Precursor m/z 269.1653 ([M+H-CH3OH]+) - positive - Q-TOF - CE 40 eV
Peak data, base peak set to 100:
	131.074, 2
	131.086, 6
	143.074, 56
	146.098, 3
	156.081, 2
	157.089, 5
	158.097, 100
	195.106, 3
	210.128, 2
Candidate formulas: C18H24N2O2 (+1.5 ppm), C15H25FN2O3 (-2.3 ppm), C8H25FN8OS (-4.6 ppm); 17 CHNOPSFCl formulas within 10 ppm
Give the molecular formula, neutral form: C18H24N2O2
Any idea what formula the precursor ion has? C17H21N2O+
Assign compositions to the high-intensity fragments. 158.097 C11H12N+, 157.089 C11H11N+, 143.074 C10H9N+
Structure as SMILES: COC1(CC(=O)NCCc2c[nH]c3c(C)cccc23)CCC1
